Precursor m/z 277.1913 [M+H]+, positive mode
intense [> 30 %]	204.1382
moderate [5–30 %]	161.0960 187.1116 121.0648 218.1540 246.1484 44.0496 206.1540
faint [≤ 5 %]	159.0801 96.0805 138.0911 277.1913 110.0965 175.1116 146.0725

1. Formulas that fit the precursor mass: C16H24N2O2 (+0.9 ppm), C9H24N8S (-1.6 ppm), C13H25FN2O3 (-3.2 ppm), C11H25ClN6 (+4.0 ppm)
2. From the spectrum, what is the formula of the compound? C16H24N2O2
3. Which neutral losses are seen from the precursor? CH5N (methylamine) to 246.1484
4. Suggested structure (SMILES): c1cc(OC)ccc1C1C(CNC(C)=O)CCCN1C
5. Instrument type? Orbitrap ID-X
6. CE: NCE 30%
